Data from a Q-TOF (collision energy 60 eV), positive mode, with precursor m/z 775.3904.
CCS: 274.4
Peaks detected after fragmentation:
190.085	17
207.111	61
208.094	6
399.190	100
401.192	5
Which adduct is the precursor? [2M+Na]+
What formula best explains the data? C20H28N2O5
Assign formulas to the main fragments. 399.190 C20H28N2NaO5+; 208.094 C9H15NNaO3+; 207.111 C9H16N2NaO2+; 190.085 C9H13NNaO2+
Any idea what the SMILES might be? COc1cccc(C(C)(CC(=O)O)NC(=O)CN2CCCCCCC2=O)c1
